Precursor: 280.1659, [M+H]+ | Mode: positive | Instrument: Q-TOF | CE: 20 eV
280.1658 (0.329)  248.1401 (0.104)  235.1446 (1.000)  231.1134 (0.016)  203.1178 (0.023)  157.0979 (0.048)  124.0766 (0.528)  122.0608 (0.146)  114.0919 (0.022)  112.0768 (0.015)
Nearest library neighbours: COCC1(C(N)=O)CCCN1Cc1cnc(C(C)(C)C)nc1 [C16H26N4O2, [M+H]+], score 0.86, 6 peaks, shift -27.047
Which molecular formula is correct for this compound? C14H21N3O3
Looking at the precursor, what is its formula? C14H22N3O3+
Major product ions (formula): 235.1446 C13H19N2O2+; 124.0766 C7H10NO+; 122.0608 C7H8NO+
Enter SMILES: COCC1(C(N)=O)CCCN1Cc1cncc(OC)c1
